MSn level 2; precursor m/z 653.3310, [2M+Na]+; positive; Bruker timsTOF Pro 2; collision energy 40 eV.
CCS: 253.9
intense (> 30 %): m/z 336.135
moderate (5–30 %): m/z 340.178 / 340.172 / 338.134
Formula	C16H21N5O2
Precursor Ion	C32H42N10NaO4+
